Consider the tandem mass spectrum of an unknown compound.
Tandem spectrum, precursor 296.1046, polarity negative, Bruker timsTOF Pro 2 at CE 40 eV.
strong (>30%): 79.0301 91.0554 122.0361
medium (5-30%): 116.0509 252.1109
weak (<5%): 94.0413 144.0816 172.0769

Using [M-H]-, the arithmetic 296.1046 + 1.0073 gives 297.1119 Da for M.
Of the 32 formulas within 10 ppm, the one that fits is C16H15N3O3 (+1.8 ppm, RDBE 11).
Which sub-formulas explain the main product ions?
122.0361 C5H4N3O-, loss of C11H10O2
116.0509 C8H6N-, loss of C8H8N2O3
91.0554 C7H7-, loss of C9H7N3O3
79.0301 C4H3N2-, loss of C12H11NO3
Output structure C1(NC(=O)c2nccnc2C(=O)O)CCCc2ccccc21, formula C16H15N3O3.
